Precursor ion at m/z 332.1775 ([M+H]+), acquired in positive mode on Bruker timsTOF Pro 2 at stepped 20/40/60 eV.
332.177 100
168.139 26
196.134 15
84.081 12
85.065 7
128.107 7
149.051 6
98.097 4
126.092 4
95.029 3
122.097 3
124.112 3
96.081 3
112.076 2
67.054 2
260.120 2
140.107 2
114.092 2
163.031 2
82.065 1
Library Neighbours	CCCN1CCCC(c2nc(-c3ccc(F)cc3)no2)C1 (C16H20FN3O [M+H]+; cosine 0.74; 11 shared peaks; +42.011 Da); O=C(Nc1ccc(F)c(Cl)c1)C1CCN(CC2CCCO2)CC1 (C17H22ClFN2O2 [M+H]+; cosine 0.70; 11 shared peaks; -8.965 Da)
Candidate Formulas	C18H22FN3O2 (+1.9 ppm), C16H27FNO3P (-3.1 ppm), C8H26ClN9OS (+9.9 ppm); 37 CHNOPSFCl formulas within 10 ppm
Formula	C18H22FN3O2
Fragments	168.139 C10H18NO+; 85.065 C5H9O+; 84.081 C5H10N+
Smiles	Fc1cccc(-c2noc(C3CCCN(CC4CCCO4)C3)n2)c1
Name	3-[3-(3-fluorophenyl)-1,2,4-oxadiazol-5-yl]-1-[(oxolan-2-yl)methyl]piperidine
